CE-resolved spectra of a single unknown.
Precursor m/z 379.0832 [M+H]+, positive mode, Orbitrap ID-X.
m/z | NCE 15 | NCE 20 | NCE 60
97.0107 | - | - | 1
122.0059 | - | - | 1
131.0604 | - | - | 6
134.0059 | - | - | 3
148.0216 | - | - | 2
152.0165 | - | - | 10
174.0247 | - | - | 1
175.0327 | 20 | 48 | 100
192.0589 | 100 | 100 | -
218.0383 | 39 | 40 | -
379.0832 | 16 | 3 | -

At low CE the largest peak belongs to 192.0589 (C9H10N3S+); by high CE, 175.0327 (C9H7N2S+) is largest.
1. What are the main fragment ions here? 218.0383 C10H8N3OS+; 192.0589 C9H10N3S+; 175.0327 C9H7N2S+
2. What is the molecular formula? C17H13F3N4OS
3. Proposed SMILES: O=C(NCc1nccnc1-c1ccsc1)Nc1ccc(C(F)(F)F)cc1
